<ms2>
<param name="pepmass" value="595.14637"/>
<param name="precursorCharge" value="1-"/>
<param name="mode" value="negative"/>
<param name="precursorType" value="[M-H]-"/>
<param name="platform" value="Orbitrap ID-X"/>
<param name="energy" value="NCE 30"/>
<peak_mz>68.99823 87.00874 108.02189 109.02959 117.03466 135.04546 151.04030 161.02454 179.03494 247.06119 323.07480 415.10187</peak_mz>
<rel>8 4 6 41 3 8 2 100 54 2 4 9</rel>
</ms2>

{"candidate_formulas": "C30H28O13 (+1.1 ppm), C16H37Cl2F2N6O7PS (+1.6 ppm), C17H31Cl2F5N6O7 (-2.5 ppm), C19H36ClF3O13S (+3.2 ppm); 460 CHNOPSFCl formulas within 5 ppm", "formula": "C30H28O13", "precursor_ion": "C30H27O13-", "fragments": "415.10187 C21H19O9-, 179.03494 C9H7O4-, 161.02454 C9H5O3-, 109.02959 C6H5O2-, 68.99823 C3HO2-", "smiles": "C1(Oc2ccc(O)cc2)OC(COC(=O)C=CC2(O)C=CC(=O)C=C2)C(O)C(OC(=O)C=CC2(O)C=CC(=O)C=C2)C1O"}
